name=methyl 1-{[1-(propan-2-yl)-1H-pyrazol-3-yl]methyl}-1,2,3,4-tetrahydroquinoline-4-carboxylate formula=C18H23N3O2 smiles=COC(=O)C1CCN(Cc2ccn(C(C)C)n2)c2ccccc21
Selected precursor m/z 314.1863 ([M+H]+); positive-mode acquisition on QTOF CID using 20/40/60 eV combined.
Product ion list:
# Peak m/z	Intensity	annotation
314.1870	67	C18H24N3O2+
254.1659	24	C16H20N3+
212.1190	5	C13H14N3+
204.1027	4	C12H14NO2+
144.0816	4	C10H10N+
130.0657	5	C9H8N+
123.0925	95	C7H11N2+
81.0457	100	C4H5N2+
CCS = 168.4
